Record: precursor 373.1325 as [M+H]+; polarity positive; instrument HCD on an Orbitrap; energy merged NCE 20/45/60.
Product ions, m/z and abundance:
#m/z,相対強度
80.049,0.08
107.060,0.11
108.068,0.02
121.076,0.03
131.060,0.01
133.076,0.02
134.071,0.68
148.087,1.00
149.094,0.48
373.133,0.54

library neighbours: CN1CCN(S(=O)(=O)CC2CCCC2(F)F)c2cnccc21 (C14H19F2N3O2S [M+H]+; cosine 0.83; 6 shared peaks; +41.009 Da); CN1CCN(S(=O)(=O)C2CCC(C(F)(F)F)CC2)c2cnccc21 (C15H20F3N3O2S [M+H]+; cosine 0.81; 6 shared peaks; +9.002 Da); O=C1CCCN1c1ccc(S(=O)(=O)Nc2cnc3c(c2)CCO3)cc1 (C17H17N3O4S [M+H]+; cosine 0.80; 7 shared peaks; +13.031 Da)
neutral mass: 372.1256
formula: C18H20N4O3S
groups: lactam; sulfonamide; benzene ring; pyrimidine
smiles: Cc1ncc(NS(=O)(=O)c2ccc3c(c2)CCCC(=O)N3)c(C2CC2)n1
